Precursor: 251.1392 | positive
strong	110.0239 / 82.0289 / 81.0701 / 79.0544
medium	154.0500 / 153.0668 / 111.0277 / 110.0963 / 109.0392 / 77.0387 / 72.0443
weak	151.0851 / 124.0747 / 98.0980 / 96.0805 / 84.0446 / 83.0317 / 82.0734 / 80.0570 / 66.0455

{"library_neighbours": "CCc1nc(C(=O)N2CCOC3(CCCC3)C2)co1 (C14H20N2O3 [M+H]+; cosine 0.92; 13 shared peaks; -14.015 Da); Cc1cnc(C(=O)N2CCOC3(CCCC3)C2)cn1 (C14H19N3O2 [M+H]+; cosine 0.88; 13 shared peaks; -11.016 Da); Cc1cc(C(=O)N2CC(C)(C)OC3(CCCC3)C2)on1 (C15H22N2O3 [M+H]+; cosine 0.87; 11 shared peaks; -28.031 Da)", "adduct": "[M+H]+", "neutral_mass": "250.1317", "formula": "C13H18N2O3", "fragments": "153.0668 C7H9N2O2+, 110.0239 C5H4NO2+, 82.0289 C4H4NO+, 81.0701 C6H9+, 79.0544 C6H7+", "smiles": "Cc1cc(C(=O)N2CCOC3CCCCC32)on1", "name": "4-(3-methyl-1,2-oxazole-5-carbonyl)-octahydro-2H-1,4-benzoxazine", "instrument": "Bruker timsTOF Pro 2", "collision_energy": "40 eV", "ccs": "155.1"}
